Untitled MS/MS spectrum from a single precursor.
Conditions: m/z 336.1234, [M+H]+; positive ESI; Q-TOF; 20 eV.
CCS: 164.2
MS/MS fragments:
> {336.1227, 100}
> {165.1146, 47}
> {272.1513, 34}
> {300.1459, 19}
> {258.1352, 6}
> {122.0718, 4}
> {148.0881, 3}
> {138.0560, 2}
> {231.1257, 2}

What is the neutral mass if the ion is [M+H]+? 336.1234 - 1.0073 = 335.1161 Da.
Formula: C15H18ClN5O2, +3.6 ppm, RDBE 9 (one of 68 candidates at 10 ppm).
MS2 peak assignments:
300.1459 C15H18N5O2+, loss of hydrogen chloride (ClH)
272.1513 C14H18N5O+, loss of CHClO
258.1352 C13H16N5O+, loss of C2H3ClO
122.0718 C6H8N3+, loss of C9H11ClN2O2
Structure: Cc1noc(Cl)c1CCC(=O)N1CCN(c2cnccn2)CC1 (C15H18ClN5O2).
